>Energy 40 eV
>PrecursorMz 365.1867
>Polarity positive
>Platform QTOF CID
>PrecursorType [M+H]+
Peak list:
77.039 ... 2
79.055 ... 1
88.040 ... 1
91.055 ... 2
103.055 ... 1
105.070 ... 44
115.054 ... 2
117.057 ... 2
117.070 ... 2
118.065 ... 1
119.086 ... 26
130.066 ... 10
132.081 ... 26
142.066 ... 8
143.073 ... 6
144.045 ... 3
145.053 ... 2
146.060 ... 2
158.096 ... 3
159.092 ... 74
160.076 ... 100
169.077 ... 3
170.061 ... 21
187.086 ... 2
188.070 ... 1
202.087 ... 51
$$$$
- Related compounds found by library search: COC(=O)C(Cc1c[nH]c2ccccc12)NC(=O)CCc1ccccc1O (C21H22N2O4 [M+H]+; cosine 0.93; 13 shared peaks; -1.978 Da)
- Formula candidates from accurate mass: C15H24N8OS (+0.1 ppm), C19H25FN2O4 (-1.1 ppm), C22H24N2O3 (+2.0 ppm), C16H29ClN2O5 (+8.0 ppm); 61 CHNOPSFCl formulas within 10 ppm
- What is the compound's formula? C22H24N2O3
- Precursor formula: C22H25N2O3+
- Major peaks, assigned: 202.087 C12H12NO2+, 160.076 C10H10NO+, 159.092 C10H11N2+
- Compound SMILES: O(C)C(=O)C(Cc1c[nH]c2ccccc12)NC(=O)CCc1ccc(C)cc1
